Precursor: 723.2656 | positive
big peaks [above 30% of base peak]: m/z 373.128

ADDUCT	[2M+Na]+
FORMULA	C19H18N4O3
FRAGMENTS	373.128 C19H18N4NaO3+
INSTRUMENT	Bruker timsTOF Pro 2
COLLISION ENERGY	40 eV
CCS	256.4
